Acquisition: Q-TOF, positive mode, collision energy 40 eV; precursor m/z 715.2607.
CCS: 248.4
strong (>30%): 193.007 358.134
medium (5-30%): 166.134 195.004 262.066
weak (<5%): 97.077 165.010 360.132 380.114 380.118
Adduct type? [2M+H]+. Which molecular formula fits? C17H19N5O2S. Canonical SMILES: Cc1n[nH]c(C)c1C1CCCN1C(=O)Cn1cnc2sccc2c1=O. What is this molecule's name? 3-{2-[2-(3,5-dimethyl-1H-pyrazol-4-yl)pyrrolidin-1-yl]-2-oxoethyl}-3H,4H-thieno[2,3-d]pyrimidin-4-one.
